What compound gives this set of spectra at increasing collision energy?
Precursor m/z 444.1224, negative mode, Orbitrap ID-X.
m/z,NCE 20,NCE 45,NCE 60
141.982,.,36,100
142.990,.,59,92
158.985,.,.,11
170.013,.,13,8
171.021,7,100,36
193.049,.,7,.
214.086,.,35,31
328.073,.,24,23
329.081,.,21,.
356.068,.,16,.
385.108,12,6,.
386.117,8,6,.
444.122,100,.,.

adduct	[M-H]-
formula	C23H24ClNO6
smiles	CCOc1cc(C2C3=C(CCCC3=O)NC3=C2C(=O)CCC3)cc(Cl)c1OCC(=O)O
